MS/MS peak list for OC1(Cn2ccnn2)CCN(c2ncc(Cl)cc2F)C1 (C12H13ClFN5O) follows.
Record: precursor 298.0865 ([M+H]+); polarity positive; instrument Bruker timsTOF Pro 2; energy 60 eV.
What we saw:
<mass>76.0188 96.0248 109.9795 111.9951 129.9857 139.0059 159.0125</mass>
<I>10 14 30 19 100 9 33</I>
<assignment>"" "C5H3FN+" "C5HClN+" "C5H3ClN+" "C5H2ClFN+" "C6H4ClN2+" "C6H5ClFN2+"</assignment>
